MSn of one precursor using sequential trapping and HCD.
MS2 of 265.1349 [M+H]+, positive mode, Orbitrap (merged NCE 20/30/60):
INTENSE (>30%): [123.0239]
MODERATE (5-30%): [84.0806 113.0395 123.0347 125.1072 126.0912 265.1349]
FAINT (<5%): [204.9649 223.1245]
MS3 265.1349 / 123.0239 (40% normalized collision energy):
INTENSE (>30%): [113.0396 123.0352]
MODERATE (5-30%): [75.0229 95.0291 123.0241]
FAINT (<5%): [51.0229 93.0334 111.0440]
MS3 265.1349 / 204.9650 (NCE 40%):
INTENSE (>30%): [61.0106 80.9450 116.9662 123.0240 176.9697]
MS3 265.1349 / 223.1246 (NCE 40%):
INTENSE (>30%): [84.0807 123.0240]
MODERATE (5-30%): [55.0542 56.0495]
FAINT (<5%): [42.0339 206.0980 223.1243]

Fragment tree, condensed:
C14H18FN2O2+, minus C7H14N2O gives C7H4FO+
C14H18FN2O2+, minus C2H2O gives C12H16FN2O+
Question: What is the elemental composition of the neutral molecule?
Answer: C14H17FN2O2
Question: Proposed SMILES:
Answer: CC(=O)N1CCC(NC(=O)c2ccc(F)cc2)CC1
